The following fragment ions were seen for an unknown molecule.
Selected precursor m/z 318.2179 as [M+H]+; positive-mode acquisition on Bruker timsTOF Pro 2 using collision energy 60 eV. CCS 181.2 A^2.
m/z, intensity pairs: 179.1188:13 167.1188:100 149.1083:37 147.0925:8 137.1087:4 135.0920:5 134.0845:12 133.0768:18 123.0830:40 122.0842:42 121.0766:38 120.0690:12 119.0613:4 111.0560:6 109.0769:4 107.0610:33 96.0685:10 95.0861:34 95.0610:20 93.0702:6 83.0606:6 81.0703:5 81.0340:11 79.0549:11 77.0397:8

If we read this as [M+H]+, the neutral should be 318.2179 - 1.0073 = 317.2106 Da.
There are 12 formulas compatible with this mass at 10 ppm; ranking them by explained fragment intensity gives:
C18H27N3O2 +0.9 ppm, 92%
C11H24FN9O +5.8 ppm, 86%
C11H27N9S -1.2 ppm, 70%
C14H23N9 +9.4 ppm, 68%
C15H28FN3O3 -2.7 ppm, 63%
Selected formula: C18H27N3O2 (error +0.9 ppm, RDBE 7).
Product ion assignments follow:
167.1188 C9H15N2O+, loss of C9H13NO
149.1083 C9H13N2+, loss of C9H15NO2
123.0830 C8H11O+, loss of C10H17N3O
122.0842 C7H10N2+, loss of C11H18NO2
121.0766 C7H9N2+, loss of C11H19NO2
107.0610 C6H7N2+, loss of C12H21NO2
95.0861 C7H11+, loss of C11H17N3O2
Proposed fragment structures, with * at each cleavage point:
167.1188 *C1CCCOC1c1nccn1C
123.0830 *C(=O)C=C1CCCCC1
95.0861 *C=C1CCCCC1
We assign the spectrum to 2-cyclohexylidene-N-{[(2R,3S)-2-(1-methyl-1H-imidazol-2-yl)oxan-3-yl]methyl}acetamide, formula C18H27N3O2, SMILES c1cn(C)c(C2OCCCC2CNC(=O)C=C2CCCCC2)n1.
